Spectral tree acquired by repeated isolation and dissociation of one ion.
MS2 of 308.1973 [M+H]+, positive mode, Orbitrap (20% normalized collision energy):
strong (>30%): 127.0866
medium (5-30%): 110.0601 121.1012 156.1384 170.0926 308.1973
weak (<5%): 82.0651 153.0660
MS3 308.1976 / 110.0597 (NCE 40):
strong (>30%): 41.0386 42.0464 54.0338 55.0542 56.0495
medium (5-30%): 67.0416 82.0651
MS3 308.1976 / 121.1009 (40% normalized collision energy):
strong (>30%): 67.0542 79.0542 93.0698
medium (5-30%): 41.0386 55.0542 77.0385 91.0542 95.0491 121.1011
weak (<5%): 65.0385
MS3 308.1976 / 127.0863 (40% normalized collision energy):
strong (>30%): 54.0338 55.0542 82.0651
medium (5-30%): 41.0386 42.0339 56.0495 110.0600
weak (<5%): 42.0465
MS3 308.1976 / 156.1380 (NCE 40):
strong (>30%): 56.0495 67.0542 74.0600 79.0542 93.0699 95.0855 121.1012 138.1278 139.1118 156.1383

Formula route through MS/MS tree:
C16H26N3O3+, minus C10H18N2O2 gives C6H8NO+
C16H26N3O3+, minus C7H13N3O3 gives C9H13+
C16H26N3O3+, minus C10H15NO2 gives C6H11N2O+
C16H26N3O3+, minus C7H8N2O2 gives C9H18NO+
1. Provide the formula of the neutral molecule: C16H25N3O3
2. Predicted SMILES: N(Cc1coc(CC)n1)C(=O)NC1CCOC12CCCCC2
